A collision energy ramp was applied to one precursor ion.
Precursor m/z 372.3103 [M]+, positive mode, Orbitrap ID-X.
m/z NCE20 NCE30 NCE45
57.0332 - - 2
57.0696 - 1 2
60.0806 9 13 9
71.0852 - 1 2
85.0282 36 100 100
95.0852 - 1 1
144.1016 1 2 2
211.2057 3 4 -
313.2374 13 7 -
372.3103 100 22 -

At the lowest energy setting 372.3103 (C21H42NO4+) is the base peak; at the highest, 85.0282 (C4H5O2+) is.
What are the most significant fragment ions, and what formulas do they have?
313.2374 C18H33O4+, 85.0282 C4H5O2+, 60.0806 C3H10N+
Top-ranked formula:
C21H42NO4+
Inferred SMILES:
CCCCCCCCCCCCCC(=O)OC(CC(=O)O)C[N+](C)(C)C
Known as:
Tetradecanoylcarnitine
